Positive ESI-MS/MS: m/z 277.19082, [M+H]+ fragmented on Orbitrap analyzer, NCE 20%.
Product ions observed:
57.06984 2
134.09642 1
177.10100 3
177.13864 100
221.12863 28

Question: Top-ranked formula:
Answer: C16H24N2O2
Question: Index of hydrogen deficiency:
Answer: 6
Question: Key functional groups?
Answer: secondary amine; carbamate; benzene ring; piperazine
Question: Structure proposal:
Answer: CC(C)(C)OC(=O)N1CCNCC1Cc1ccccc1
Question: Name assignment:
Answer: (S)-1-Boc-2-benzylpiperazine
